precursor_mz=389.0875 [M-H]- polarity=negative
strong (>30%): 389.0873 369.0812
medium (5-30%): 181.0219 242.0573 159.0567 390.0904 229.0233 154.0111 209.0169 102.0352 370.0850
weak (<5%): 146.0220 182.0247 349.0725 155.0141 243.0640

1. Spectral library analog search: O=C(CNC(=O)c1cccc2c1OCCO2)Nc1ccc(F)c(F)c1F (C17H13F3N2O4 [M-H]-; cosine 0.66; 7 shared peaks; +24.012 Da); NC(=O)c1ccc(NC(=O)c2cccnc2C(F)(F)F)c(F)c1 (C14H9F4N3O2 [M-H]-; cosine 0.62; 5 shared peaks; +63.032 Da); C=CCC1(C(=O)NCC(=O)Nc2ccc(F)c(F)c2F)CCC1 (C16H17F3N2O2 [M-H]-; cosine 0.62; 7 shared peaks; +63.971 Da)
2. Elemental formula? C18H13F3N4O3
3. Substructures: amide, benzene ring, aryl fluoride
4. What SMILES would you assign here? Cn1nc(C(=O)NCC(=O)Nc2ccc(F)c(F)c2F)c2ccccc2c1=O
5. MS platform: Bruker timsTOF Pro 2
6. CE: 20 eV
7. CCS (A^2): 188.1
